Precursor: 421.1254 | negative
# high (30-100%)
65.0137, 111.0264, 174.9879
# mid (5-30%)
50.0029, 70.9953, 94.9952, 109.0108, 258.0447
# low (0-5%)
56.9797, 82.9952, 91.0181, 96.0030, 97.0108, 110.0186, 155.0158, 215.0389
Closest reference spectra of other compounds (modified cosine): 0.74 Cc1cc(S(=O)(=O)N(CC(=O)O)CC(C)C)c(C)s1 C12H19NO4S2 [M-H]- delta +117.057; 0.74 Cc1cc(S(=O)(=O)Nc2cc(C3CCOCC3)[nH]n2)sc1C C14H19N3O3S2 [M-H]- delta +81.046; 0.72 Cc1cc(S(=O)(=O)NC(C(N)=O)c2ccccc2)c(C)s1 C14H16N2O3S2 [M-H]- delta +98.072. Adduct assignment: [M-H]-. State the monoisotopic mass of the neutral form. 422.1334. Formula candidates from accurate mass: C15H18F4N6O4 (+0.3 ppm), C20H26N2O4S2 (-1.7 ppm), C16H28ClN4O3PS (+4.4 ppm), C13H24ClN8O4P (-4.7 ppm), C21H22N6S2 (-4.9 ppm); 108 CHNOPSFCl formulas within 5 ppm. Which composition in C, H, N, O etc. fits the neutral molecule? C20H26N2O4S2. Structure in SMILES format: CCCN1C(=O)C(C)(C)COc2ccc(NS(=O)(=O)c3ccc(CC)s3)cc21. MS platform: Orbitrap ID-X. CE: NCE 60.
